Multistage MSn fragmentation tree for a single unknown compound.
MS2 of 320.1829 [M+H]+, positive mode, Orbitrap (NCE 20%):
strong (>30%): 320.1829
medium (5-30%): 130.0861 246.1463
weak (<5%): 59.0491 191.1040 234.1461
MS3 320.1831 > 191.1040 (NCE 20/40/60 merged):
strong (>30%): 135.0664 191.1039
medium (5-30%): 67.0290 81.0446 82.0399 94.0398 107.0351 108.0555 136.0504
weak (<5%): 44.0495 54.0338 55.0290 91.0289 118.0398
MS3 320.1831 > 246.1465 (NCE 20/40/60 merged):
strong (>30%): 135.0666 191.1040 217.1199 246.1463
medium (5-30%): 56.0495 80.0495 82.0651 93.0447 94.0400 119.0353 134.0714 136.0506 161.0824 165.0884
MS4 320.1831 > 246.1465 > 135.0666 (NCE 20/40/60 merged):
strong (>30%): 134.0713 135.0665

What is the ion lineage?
C14H22N7O2+ -(C6H11NO2)-> C8H11N6+
C14H22N7O2+ -(C3H6O2)-> C11H16N7+
1. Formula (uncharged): C14H21N7O2
2. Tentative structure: CCOCC(=O)N1CCN(c2ncnc3c2nnn3CC)CC1
